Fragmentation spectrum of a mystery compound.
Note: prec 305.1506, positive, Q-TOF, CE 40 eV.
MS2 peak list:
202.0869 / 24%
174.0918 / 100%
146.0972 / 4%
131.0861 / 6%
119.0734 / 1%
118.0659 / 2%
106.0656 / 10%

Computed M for [M+H]+: 305.1506 - 1.0073 = 304.1433
Candidates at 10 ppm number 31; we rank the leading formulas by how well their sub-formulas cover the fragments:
C16H20N2O4 +3.3 ppm, 100%
C10H21N6O3P +6.7 ppm, 100%
C9H17FN8O3 +8.4 ppm, 100%
C14H17FN6O -4.8 ppm, 83%
Rather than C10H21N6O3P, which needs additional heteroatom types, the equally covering C16H20N2O4 is selected (+3.3 ppm, RDBE 8).
Fragment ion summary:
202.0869 C12H12NO2+, loss of C4H9NO2
174.0918 C11H12NO+, loss of C5H9NO3
146.0972 C10H12N+, loss of C6H9NO4
131.0861 C10H11+, loss of C6H10N2O4
106.0656 C7H8N+, loss of C9H13NO4
Possible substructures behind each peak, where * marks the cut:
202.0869 *C(=O)Cc1ccc(N2CCCC2=O)cc1
174.0918 *Cc1ccc(N2CCCC2=O)cc1
Solution: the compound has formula C16H20N2O4 and SMILES CCC(NC(=O)Cc1ccc(N2CCCC2=O)cc1)C(=O)O.
